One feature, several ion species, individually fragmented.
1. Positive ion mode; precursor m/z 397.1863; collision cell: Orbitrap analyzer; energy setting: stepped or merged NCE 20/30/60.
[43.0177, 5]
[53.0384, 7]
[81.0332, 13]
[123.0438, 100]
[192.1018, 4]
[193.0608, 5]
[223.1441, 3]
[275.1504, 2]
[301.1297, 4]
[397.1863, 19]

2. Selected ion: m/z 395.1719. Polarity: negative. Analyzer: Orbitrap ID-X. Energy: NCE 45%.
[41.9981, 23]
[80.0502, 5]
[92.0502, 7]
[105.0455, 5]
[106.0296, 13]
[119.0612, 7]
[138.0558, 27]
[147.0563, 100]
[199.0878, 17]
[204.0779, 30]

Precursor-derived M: 396.1790 from 397.1863 as [M+H]+, 396.1792 from 395.1719 as [M-H]-.
Which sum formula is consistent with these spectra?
C21H24N4O4
Assign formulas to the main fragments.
from the [M+H]+ precursor, 301.1297 C15H17N4O3+; 123.0438 C7H7O2+; 81.0332 C5H5O+; 53.0384 C4H5+; 43.0177 C2H3O+
Identify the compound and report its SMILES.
Cc1ccc(-c2cc(C(=O)N(C)C3CCN(C(=O)c4cc(C)oc4C)C3)[nH]n2)o1
Compound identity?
N-[1-(2,5-dimethylfuran-3-carbonyl)pyrrolidin-3-yl]-N-methyl-3-(5-methylfuran-2-yl)-1H-pyrazole-5-carboxamide
